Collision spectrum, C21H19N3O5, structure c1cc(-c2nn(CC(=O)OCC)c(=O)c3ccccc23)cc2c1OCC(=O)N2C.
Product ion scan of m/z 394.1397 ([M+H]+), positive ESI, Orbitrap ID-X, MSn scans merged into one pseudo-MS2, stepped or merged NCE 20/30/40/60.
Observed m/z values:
> 30 %	320.103	130.029
5–30 %	394.140	348.098	278.093	263.081	130.040	116.049
